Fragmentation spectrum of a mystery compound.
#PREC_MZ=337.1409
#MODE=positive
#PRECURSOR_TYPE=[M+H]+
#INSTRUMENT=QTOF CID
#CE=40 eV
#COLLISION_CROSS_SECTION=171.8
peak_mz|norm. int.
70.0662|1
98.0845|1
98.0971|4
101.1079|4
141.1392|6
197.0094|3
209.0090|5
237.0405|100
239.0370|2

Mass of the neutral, [M+H]+ basis: 337.1409 - 1.0073 = 336.1336 Da
formula_candidates=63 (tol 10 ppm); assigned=C14H20ClF3N4; error=+2.3 ppm; rdbe=5
Assigned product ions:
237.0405 C9H9ClF3N2+, loss of C5H12N2
209.0090 C7H5ClF3N2+, loss of C7H16N2
141.1392 C8H17N2+, loss of C6H4ClF3N2
101.1079 C5H13N2+, loss of C9H8ClF3N2
98.0971 C6H12N+, loss of C8H9ClF3N3
Candidate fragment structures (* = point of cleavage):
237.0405 *C(C)CNc1ncc(C(F)(F)F)cc1Cl
209.0090 *CNc1ncc(C(F)(F)F)cc1Cl
141.1392 *CC(C)N1CCN(C)CC1
101.1079 *N1CCN(C)CC1
Output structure CC(CNc1ncc(C(F)(F)F)cc1Cl)N1CCN(C)CC1, formula C14H20ClF3N4.
